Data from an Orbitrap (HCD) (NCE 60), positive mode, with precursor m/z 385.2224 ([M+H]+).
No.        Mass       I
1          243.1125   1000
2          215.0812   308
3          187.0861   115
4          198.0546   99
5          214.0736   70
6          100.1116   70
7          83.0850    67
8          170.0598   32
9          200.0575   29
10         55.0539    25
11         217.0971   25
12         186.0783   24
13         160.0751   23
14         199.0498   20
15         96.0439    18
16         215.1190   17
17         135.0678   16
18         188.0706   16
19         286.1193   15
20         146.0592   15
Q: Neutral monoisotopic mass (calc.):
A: 384.2161
Q: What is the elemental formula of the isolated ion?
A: C21H29N4O3+
Q: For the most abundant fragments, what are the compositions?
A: 243.1125 C14H15N2O2+, 215.0812 C12H11N2O2+, 187.0861 C11H11N2O+
Q: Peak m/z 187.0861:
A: C11H11N2O+
Q: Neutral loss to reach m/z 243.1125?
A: C7H14N2O
Q: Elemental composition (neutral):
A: C21H28N4O3
Q: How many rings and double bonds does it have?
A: 10
Q: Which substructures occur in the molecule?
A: urea, benzene ring
Q: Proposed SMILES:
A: CCOc1ccc(-c2ccc(=O)n(CCNC(=O)NC3CCCCC3)n2)cc1
